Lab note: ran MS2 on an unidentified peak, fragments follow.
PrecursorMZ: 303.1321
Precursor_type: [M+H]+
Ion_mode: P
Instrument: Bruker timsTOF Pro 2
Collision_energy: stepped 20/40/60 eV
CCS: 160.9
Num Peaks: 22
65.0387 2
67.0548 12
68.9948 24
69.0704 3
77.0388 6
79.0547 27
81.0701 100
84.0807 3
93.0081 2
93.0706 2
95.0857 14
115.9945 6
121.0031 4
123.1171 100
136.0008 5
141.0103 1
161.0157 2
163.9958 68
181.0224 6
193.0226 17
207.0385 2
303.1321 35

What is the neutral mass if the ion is [M+H]+? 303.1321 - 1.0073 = 302.1248 Da.
Filtering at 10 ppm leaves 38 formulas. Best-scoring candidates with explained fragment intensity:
C15H21F2O2P +0.3 ppm, 67%
C14H17F3N2O2 +2.0 ppm, 95%
C12H14N8O2 +2.8 ppm, 68%
C9H15F5N6 -10.0 ppm, 67%
m/z 163.9958 is explained by C14H17F3N2O2 as C5HF3NO2+; no subformula of C12H14N8O2 matches it.
Best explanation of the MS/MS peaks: C14H17F3N2O2 (+2.0 ppm, RDBE 6).
Diagnostic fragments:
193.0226 C6H4F3N2O2+, loss of C8H14
163.9958 C5HF3NO2+, loss of C9H17N
123.1171 C9H15+, loss of C5H3F3N2O2
95.0857 C7H11+, loss of C7H7F3N2O2
81.0701 C6H9+, loss of C8H9F3N2O2
79.0547 C6H7+, loss of C8H11F3N2O2
68.9948 CF3+, loss of C13H18N2O2
Portions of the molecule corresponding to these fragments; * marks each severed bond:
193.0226 *CN(*)C(=O)c1conc1C(F)(F)F
163.9958 *C(=O)c1conc1C(F)(F)F
123.1171 *CC1(C(*)C(C)C)CCC1
68.9948 *C(F)(F)F
Result: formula C14H17F3N2O2, SMILES CC(C)C1N(C(=O)c2conc2C(F)(F)F)CC12CCC2
